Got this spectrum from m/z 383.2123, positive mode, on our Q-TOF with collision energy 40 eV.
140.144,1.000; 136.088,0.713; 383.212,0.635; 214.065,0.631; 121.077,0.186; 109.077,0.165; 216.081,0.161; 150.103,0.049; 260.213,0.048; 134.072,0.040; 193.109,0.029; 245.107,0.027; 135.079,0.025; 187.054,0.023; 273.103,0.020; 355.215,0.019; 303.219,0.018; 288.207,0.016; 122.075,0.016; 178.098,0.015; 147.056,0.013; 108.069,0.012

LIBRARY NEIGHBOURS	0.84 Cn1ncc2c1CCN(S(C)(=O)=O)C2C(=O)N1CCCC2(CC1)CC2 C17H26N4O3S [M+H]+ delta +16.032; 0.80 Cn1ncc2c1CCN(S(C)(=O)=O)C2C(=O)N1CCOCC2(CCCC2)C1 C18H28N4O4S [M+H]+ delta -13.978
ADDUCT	[M+H]+
NEUTRAL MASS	382.2039
FORMULA	C18H30N4O3S
RDBE	6
SMILES	CN(C(=O)C1c2cnn(C)c2CCN1S(C)(=O)=O)C1CCC(C)(C)CC1
